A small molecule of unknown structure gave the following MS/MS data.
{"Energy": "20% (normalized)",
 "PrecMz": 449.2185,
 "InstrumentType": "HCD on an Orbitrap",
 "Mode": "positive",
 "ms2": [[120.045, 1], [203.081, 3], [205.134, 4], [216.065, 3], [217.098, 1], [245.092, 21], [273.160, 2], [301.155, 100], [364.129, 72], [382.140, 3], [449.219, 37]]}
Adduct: [M+H]+
Formula: C25H28N4O4
Smiles: COc1ccccc1-c1noc(CCCC(=O)Nc2ccc(C(=O)N3CCCCC3)cc2)n1
